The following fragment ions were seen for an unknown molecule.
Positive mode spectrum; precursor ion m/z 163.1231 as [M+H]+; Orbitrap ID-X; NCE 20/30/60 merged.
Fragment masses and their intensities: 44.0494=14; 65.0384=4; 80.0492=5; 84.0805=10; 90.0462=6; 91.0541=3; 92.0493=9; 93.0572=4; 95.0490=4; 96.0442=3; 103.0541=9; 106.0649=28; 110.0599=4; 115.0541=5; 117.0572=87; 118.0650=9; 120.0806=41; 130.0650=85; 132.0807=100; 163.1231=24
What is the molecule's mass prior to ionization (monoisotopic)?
162.1157
Which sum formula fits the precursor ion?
C10H15N2+
Fragmentation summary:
132.0807 C9H10N+, 130.0650 C9H8N+, 120.0806 C8H10N+, 117.0572 C8H7N+, 106.0649 C7H8N+, 103.0541 C8H7+, 84.0805 C5H10N+, 44.0494 C2H6N+
How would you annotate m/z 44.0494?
C2H6N+
Which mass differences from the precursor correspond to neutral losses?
CH5N (methylamine) to 132.0807
Empirical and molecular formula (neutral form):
C10H14N2
Sum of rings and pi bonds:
5
What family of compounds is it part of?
Organoheterocyclic compounds > Pyridines and derivatives
Origin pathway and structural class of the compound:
Alkaloids / Nicotinic acid alkaloids
Functional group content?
secondary amine, pyridine
Annotated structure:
c1(C=CCCNC)cccnc1
What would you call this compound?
Metanicotine
Reported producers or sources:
Duboisia hopwoodii
